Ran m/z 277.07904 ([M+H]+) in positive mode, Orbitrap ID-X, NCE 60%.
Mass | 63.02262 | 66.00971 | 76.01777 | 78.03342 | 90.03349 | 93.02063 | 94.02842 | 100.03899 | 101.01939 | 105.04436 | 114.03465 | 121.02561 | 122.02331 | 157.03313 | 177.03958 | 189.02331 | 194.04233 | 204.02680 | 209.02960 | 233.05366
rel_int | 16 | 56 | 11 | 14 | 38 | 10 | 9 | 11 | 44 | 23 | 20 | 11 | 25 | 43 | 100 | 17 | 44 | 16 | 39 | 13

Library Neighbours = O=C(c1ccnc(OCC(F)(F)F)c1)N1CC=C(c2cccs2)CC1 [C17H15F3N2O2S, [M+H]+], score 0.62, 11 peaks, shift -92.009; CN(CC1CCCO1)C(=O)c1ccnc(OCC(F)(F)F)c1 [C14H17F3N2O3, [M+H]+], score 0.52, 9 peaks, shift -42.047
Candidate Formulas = C9H8N8O3 (-0.6 ppm), C11H11F3N2O3 (-1.5 ppm), C8H12N4O7 (+4.2 ppm); 20 CHNOPSFCl formulas within 5 ppm
Formula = C11H11F3N2O3
Smiles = O=C(c1ccnc(OCC(F)(F)F)c1)N1CC(O)C1
